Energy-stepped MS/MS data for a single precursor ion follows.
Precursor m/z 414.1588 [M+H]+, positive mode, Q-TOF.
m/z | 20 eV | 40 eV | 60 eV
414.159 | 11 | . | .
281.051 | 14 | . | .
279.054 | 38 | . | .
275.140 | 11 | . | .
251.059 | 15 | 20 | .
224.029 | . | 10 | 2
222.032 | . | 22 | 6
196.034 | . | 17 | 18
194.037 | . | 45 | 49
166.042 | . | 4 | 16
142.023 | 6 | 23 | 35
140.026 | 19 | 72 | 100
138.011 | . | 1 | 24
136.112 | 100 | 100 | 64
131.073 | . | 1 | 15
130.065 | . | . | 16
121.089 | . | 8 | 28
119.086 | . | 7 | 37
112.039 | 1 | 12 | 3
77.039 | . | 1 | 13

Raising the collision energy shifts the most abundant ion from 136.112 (C9H14N+) to 140.026 (C7H7ClN+).
1. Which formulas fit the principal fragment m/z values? 279.054 C13H12ClN2O3+, 275.140 C15H19N2O3+, 251.059 C12H12ClN2O2+, 222.032 C11H9ClNO2+, 194.037 C10H9ClNO+, 166.042 C9H9ClN+, 140.026 C7H7ClN+, 138.011 C7H5ClN+
2. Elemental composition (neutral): C22H24ClN3O3
3. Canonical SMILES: Cc1cc(C)c(NC(=O)CNC(=O)C2CC(=O)N(c3ccccc3Cl)C2)c(C)c1
